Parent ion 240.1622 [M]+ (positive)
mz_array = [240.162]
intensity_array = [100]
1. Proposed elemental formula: C16H20N2
2. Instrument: Orbitrap ID-X
3. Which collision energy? 20% (normalized)
